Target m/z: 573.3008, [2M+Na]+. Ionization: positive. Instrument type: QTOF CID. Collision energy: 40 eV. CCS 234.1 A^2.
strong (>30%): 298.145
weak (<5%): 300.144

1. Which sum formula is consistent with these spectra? C13H25NO3S
2. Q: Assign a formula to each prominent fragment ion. 298.145 C13H25NNaO3S+
